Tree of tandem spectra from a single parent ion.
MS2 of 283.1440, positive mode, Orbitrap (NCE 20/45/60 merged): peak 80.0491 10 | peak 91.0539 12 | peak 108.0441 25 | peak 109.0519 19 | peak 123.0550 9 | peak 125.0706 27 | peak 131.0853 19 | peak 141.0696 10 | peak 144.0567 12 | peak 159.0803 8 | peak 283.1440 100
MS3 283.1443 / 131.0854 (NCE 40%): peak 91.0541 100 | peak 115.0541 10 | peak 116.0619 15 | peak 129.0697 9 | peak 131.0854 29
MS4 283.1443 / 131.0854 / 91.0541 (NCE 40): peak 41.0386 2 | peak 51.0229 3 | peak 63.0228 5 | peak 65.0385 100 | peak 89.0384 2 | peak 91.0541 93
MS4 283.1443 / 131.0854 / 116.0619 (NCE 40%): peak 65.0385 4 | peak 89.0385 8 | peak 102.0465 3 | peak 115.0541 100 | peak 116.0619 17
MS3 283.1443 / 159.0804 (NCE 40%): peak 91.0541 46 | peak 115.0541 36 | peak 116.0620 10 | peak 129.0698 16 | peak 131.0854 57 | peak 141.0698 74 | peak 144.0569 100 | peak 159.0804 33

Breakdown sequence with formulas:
C17H19N2O2+, minus C7H8N2O2 gives C10H11+, minus C3H4 gives C7H7+
C17H19N2O2+, minus C7H8N2O2 gives C10H11+, minus CH3 gives C9H8+
C17H19N2O2+, minus C6H8N2O gives C11H11O+
{"adduct": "[M+H]+", "formula": "C17H18N2O2", "smiles": "CC1(c2ccccc2)CC1C(=O)NCc1cncc(O)c1"}
